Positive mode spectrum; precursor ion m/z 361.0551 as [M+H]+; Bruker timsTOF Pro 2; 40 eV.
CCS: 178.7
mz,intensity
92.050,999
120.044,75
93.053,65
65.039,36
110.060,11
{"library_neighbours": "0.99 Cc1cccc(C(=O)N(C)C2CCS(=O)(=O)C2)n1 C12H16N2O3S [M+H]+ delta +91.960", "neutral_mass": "360.0473", "formula": "C17H17BrN2O2", "fragments": "120.044 C7H6NO+; 92.050 C6H6N+; 65.039 C5H5+", "rdbe": "10", "smiles": "Cc1cccc(C(=O)N2CC(C)(C)Oc3cc(Br)ccc32)n1"}
